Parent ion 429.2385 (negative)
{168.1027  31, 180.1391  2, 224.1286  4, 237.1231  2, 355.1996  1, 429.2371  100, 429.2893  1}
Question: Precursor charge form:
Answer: [M-H]-
Question: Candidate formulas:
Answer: C24H34N2O5 (-2.3 ppm), C15H36FN6O5P (-2.6 ppm), C28H34N2S (+3.5 ppm), C16H35FN4O8 (+4.4 ppm); 43 CHNOPSFCl formulas within 5 ppm
Question: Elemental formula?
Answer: C24H34N2O5
Question: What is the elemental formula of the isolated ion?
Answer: C24H33N2O5-
Question: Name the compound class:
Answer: Carboxylic acids and derivatives / Amino acids, peptides, and analogues
Question: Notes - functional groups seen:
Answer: carboxylic acid; ester; amide; secondary amine; benzene ring; pyrrolidine
Question: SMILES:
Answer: CCOC(=O)C(CCc1ccccc1)NC(C)C(=O)N1C(C(=O)O)CC2CCCCC21
Question: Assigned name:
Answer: trandolapril
Question: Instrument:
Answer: Orbitrap ID-X
Question: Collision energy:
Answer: NCE 20%
